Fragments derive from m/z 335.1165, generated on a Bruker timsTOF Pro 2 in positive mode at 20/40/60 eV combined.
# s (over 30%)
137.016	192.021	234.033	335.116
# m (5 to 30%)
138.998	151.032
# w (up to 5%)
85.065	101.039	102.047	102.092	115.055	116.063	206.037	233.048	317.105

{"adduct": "[M+H]+", "precursor_ion": "C17H20ClN2O3+", "fragments": "317.105 C17H18ClN2O2+, 234.033 C12H9ClNO2+, 206.037 C11H9ClNO+, 192.021 C10H7ClNO+", "neutral_losses": "H2O (water) to 317.105", "formula": "C17H19ClN2O3", "rdbe": "9", "smiles": "O=C(CCc1ncc(-c2ccccc2Cl)o1)NCC1CCCO1"}
